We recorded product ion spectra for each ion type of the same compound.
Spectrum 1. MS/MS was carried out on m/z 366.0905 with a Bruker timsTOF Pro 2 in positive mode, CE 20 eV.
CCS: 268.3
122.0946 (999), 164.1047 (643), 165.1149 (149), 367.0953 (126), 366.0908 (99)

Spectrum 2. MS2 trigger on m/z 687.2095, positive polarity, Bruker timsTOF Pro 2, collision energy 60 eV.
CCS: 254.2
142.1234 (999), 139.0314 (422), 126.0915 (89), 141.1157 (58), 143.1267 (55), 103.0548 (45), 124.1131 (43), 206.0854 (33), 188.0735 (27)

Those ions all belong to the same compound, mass 343.1013 from 366.0905 as [M+Na]+, 343.1011 from 687.2095 as [2M+H]+.
FORMULA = C16H22ClNO3S
FRAGMENTS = from the [M+Na]+ precursor, 164.1047 C8H15NNaO+; 122.0946 C6H13NNa+
SMILES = O=S(=O)(CC(=O)N1CCC(C)CC1)C(C)c1ccc(Cl)cc1
